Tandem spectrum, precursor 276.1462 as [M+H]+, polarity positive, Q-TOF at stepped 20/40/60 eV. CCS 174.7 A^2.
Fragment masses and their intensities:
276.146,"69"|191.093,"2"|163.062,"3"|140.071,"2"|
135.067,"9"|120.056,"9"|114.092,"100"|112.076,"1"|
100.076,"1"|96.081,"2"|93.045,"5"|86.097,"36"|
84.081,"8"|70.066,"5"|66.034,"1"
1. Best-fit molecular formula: C13H17N5O2
2. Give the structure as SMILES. Cc1cncnc1-c1noc(C2CN(C)CC(C)O2)n1
